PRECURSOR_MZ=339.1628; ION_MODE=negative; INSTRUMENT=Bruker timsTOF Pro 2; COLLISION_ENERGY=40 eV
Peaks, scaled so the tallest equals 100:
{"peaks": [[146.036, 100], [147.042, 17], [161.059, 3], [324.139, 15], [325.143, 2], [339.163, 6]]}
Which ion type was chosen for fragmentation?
[M-H]-
Which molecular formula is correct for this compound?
C19H21FN4O
Structural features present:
methoxy; tertiary amine; benzene ring; pyridine; piperidine; imidazole; aryl fluoride
What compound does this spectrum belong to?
4-(3-fluorophenyl)-1-({5-methoxy-3H-imidazo[4,5-b]pyridin-2-yl}methyl)piperidine
Tentative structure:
c1(C2CCN(Cc3nc4ccc(OC)nc4[nH]3)CC2)cccc(F)c1
